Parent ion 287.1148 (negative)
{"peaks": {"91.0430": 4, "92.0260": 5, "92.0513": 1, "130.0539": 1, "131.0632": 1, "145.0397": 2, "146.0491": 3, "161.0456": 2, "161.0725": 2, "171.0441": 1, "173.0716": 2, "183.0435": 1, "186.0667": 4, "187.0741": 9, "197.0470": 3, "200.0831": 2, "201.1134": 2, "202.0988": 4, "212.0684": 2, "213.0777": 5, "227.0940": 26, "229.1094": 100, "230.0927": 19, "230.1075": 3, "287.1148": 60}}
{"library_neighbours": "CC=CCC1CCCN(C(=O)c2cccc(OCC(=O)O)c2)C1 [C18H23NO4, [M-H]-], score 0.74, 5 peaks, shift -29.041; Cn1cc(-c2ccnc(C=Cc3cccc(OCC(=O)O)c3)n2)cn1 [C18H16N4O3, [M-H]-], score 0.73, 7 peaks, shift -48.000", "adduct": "[M-H]-", "formula": "C14H16N4O3", "smiles": "CN(C(=O)c1cccc(OCC(N)=O)c1)c1cnn(C)c1", "instrument": "Bruker timsTOF Pro 2", "collision_energy": "stepped 20/40/60 eV", "ccs": "163.5"}
